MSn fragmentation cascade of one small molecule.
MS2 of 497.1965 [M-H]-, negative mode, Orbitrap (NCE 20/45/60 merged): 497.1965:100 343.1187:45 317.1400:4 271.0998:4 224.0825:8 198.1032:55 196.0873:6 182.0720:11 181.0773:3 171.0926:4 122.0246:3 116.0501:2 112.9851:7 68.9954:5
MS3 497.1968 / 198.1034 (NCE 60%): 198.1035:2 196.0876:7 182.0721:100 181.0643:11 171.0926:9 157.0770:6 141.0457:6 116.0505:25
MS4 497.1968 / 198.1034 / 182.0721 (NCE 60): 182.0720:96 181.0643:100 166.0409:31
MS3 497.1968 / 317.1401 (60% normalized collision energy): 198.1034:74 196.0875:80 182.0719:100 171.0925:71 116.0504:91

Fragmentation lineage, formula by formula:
C32H25N4O2-, minus C20H13NO2 gives C12H12N3-, minus CH4 gives C11H8N3-
C32H25N4O2-, minus C13H8O gives C19H17N4O-
Formula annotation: C32H26N4O2. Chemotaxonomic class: Anilides. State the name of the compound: Conivaptan. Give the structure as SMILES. Cc1nc2c([nH]1)CCN(C(=O)c1ccc(NC(=O)c3ccccc3-c3ccccc3)cc1)c1ccccc1-2.
